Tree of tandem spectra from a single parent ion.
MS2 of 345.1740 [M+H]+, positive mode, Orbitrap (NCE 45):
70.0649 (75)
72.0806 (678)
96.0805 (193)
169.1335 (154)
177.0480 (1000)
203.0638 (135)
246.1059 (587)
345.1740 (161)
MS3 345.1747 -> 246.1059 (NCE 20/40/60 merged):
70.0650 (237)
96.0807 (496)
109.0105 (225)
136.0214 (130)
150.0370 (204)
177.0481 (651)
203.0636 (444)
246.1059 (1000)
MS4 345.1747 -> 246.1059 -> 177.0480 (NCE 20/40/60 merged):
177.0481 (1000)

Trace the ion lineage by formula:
C18H25N4OS+ -(C5H9NO)-> C13H16N3S+ -(C4H7N)-> C9H9N2S+
Q: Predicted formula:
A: C18H24N4OS
Q: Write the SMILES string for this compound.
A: CC(C)N1CCC(N2CCN(c3nc4ccccc4s3)CC2)C1=O
Q: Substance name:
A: 3-[4-(1,3-benzothiazol-2-yl)piperazin-1-yl]-1-(propan-2-yl)pyrrolidin-2-one
